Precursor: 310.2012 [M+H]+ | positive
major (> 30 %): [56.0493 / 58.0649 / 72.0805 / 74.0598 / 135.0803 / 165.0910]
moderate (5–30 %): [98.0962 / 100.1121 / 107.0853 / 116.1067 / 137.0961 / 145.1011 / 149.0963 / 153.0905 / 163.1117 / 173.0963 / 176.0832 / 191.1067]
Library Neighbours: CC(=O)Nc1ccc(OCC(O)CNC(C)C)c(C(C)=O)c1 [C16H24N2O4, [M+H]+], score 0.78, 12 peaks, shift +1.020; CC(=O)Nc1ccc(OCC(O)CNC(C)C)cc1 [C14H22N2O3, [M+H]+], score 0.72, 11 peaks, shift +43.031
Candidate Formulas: C17H27NO4 (-0.3 ppm), C10H27N7O2S (-2.5 ppm), C11H28N5O3P (+3.1 ppm), C18H28FNS (+4.1 ppm), C18H23N5 (-4.6 ppm); 9 CHNOPSFCl formulas within 5 ppm
Formula: C17H27NO4
Precursor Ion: C17H28NO4+
Fragments: 191.1067 C12H15O2+, 165.0910 C10H13O2+, 135.0803 C9H11O+, 116.1067 C6H14NO+, 74.0598 C3H8NO+, 72.0805 C4H10N+, 58.0649 C3H8N+, 56.0493 C3H6N+
Name: Metipranolol
Smiles: CC(=O)Oc1c(C)cc(OCC(O)CNC(C)C)c(C)c1C
Instrument: Orbitrap ID-X
Collision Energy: 60% (normalized)
